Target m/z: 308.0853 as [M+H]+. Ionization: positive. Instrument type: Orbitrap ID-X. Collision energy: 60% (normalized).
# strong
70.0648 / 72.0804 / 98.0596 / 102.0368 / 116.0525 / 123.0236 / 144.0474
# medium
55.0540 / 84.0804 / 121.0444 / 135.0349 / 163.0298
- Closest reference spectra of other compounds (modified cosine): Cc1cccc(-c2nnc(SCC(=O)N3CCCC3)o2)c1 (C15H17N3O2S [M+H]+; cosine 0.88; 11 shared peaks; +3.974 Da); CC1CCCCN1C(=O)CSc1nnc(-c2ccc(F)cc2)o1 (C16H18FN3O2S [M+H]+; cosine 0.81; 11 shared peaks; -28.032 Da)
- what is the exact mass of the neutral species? 307.0791
- Which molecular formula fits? C14H14FN3O2S
- formula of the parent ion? C14H15FN3O2S+
- Propose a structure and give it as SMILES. O=C(CSc1nnc(-c2ccccc2F)o1)N1CCCC1
